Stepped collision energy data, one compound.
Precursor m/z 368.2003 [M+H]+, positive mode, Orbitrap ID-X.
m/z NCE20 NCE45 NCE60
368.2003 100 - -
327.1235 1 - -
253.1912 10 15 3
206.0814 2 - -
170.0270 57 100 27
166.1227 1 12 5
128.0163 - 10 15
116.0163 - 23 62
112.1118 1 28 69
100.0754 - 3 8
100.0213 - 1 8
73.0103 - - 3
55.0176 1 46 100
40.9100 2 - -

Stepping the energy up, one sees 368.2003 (C18H30N3O3S+) lose its lead to 55.0176 (C3H3O+).
What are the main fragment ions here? 253.1912 C14H25N2O2+, 170.0270 C7H8NO2S+, 166.1227 C10H16NO+, 128.0163 C5H6NOS+, 116.0163 C4H6NOS+, 112.1118 C7H14N+, 55.0176 C3H3O+
What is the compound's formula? C18H29N3O3S
Predicted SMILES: Cc1csc(=O)n1CCC(=O)N1CCC(CCN2CCOCC2)CC1
